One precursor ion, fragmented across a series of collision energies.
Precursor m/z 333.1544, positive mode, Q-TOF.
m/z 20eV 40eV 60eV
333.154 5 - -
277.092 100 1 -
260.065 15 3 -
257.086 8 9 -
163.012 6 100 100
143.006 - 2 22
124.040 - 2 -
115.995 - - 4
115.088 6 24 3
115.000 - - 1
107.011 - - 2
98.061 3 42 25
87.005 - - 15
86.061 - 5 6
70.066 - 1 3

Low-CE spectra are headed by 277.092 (C10H12F3N4O2+); high-CE spectra are headed by 163.012 (C5H2F3N2O+).
{"adduct": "[M+H]+", "formula": "C14H19F3N4O2", "smiles": "CC(C)(C)n1ncc(C(=O)N2CCC(C(N)=O)C2)c1C(F)(F)F"}
